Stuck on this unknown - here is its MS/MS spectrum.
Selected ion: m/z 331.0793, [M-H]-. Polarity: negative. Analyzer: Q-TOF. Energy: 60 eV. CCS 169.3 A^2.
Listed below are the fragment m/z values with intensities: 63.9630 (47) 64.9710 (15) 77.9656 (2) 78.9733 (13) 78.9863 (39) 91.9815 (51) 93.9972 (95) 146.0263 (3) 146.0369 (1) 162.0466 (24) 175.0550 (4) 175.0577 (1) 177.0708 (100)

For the [M-H]- case the neutral comes to 331.0793 + 1.0073 = 332.0866 Da.
Got 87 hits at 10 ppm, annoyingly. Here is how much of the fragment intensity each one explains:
C11H14F2N6O2S -0.4 ppm, 100%
C13H20N2O4S2 +0.4 ppm, 100%
C10H21FN2O5S2 -3.1 ppm, 100%
C10H18F2N2O6S +3.7 ppm, 100%
C8H15F3N6O3S -3.8 ppm, 100%
Tie-break: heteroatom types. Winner C13H20N2O4S2 (+0.4 ppm, RDBE 5); runner-up C11H14F2N6O2S needs more element kinds.
Given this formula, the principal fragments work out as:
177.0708 C6H13N2O2S-, loss of C7H6O2S
162.0466 C5H10N2O2S-, loss of C8H9O2S
93.9972 CH4NO2S-, loss of C12H15NO2S
91.9815 CH2NO2S-, loss of C12H17NO2S
78.9863 CH3O2S-, loss of C12H16N2O2S
64.9710 HO2S-, loss of C13H18N2O2S
63.9630 O2S-, loss of C13H19N2O2S
This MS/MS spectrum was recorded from CS(=O)(=O)NC1CCCN(S(=O)(=O)Cc2ccccc2)C1, which has the formula C13H20N2O4S2.
